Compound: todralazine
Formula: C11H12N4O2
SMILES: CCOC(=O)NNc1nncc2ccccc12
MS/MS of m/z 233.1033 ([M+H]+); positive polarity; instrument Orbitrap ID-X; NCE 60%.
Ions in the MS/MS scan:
minor (below 5%): 187.062 [C9H7N4O+]. intermediate (5-30%): 103.042, 104.050, 116.050, 117.057, 130.053 [C8H6N2+], 131.061 [C8H7N2+], 132.068, 159.067 [C8H7N4+], 161.083 [C8H9N4+]. dominant (above 30% of base peak): 89.038, 145.064.
